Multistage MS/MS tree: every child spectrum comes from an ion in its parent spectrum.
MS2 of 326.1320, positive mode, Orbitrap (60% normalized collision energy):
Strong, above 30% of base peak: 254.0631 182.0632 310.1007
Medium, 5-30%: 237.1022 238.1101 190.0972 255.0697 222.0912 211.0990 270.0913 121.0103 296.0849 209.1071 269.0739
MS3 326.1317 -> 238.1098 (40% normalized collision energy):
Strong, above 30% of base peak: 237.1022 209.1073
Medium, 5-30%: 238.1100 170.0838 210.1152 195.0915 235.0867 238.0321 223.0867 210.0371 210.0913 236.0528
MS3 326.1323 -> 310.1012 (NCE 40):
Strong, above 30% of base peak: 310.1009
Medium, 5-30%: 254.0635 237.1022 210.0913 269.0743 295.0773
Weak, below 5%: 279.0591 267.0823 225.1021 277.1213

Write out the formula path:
C18H20N3OS+ -(CH4)-> C17H16N3OS+
{"adduct": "[M+H]+", "formula": "C18H19N3OS", "smiles": "c1ccc(-c2nc(NC)sc2-c2ncc(C)c(OC)c2C)cc1"}
